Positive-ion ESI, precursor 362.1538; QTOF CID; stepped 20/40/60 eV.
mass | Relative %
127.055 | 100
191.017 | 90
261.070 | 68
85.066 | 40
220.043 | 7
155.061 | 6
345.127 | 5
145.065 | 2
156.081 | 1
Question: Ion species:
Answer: [M+NH4]+
Question: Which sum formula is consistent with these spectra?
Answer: C18H20N2O3S
Question: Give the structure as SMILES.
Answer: N#CCCN(C1CCOCC1)S(=O)(=O)c1ccc2ccccc2c1
